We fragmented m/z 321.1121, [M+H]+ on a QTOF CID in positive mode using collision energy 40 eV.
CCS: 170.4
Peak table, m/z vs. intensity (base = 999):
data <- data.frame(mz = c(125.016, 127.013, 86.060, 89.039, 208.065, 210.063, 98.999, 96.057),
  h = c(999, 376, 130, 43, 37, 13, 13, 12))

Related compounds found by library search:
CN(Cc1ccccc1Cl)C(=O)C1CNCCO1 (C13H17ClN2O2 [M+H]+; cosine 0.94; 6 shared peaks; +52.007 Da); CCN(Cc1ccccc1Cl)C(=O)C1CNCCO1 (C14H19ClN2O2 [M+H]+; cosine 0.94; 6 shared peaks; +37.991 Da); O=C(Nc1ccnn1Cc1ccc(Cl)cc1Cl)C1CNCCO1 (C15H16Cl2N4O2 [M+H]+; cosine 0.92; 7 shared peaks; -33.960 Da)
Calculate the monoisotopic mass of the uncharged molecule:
320.1040
Which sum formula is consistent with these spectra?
C15H17ClN4O2
Parent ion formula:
C15H18ClN4O2+
Canonical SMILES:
C1CNCC(C(=O)Nc2ccnn2Cc2ccc(Cl)cc2)O1
